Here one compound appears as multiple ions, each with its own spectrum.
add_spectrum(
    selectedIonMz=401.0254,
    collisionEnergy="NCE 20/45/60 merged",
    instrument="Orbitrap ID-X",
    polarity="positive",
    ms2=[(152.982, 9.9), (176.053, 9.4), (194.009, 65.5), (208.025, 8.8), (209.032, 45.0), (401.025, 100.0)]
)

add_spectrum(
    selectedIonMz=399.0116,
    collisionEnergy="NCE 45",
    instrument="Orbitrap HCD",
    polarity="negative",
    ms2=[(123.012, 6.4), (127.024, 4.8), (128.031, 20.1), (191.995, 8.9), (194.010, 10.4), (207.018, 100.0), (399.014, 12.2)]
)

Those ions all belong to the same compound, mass 400.0181 from 401.0254 as [M+H]+; 400.0189 from 399.0116 as [M-H]-.
formula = C16H14F2N2O2S3
fragments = from the [M+H]+ precursor, 209.032 C10H11NS2+, 208.025 C10H10NS2+, 194.009 C9H8NS2+
smiles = CCc1nc(-c2cc(S(=O)(=O)Nc3ccc(F)cc3F)c(C)s2)cs1
name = N-(2,4-difluorophenyl)-5-(2-ethyl-1,3-thiazol-4-yl)-2-methylthiophene-3-sulfonamide
